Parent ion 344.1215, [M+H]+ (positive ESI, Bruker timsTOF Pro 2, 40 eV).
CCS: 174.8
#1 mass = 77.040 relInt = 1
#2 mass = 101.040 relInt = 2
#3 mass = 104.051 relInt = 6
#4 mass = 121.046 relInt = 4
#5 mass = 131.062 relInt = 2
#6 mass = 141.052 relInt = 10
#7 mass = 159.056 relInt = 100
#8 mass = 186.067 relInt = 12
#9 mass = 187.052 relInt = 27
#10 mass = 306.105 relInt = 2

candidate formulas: C18H15F2N3O2 (+2.9 ppm), C14H21ClF3NO3 (-5.8 ppm), C14H24Cl2FNO3 (+7.3 ppm); 70 CHNOPSFCl formulas within 10 ppm
formula: C18H15F2N3O2
groups: amide, benzene ring, aryl fluoride
smiles: Cn1nc(C(=O)NCCc2cc(F)cc(F)c2)c(=O)c2ccccc21
